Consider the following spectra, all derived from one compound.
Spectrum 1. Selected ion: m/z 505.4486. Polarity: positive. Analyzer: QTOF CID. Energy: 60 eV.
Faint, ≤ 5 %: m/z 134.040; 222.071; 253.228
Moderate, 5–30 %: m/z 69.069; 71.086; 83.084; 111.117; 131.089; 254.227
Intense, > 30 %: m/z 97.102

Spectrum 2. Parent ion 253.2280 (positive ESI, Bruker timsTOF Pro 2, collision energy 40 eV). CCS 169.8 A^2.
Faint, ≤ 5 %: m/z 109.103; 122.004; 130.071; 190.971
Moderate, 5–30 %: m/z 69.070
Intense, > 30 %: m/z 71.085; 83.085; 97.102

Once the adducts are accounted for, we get 252.2207 from 505.4486 as [2M+H]+, 252.2207 from 253.2280 as [M+H]+.
1. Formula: C15H28N2O
2. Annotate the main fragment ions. from the [M+H]+ precursor, 109.103 C8H13+, 97.102 C7H13+, 83.085 C6H11+, 71.085 C5H11+, 69.070 C5H9+
3. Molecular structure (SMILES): CCC(C)(C)C1CCC(NC(=O)NC2CC2)CC1
4. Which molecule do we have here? 3-cyclopropyl-1-[4-(2-methylbutan-2-yl)cyclohexyl]urea
